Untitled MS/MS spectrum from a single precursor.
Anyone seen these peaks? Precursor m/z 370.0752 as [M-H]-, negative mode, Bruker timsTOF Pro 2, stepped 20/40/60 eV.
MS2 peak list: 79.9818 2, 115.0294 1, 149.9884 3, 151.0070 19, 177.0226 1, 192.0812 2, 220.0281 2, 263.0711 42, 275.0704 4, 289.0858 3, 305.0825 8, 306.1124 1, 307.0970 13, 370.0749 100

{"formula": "C14H18ClN5O3S", "smiles": "NS(=O)(=O)CCN1CCN(C(=O)c2n[nH]c3ccc(Cl)cc23)CC1", "name": "2-[4-(5-chloro-1H-indazole-3-carbonyl)piperazin-1-yl]ethane-1-sulfonamide"}
